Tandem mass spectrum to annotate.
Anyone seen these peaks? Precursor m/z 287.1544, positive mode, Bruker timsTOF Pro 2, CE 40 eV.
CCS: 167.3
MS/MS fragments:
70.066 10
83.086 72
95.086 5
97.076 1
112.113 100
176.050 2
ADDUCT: [M+H]+
PRECURSOR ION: C12H23N4O2S+
FORMULA: C12H22N4O2S
RDBE: 4
SMILES: CC1(C)CNCCC1NS(=O)(=O)c1c(C)cnn1C
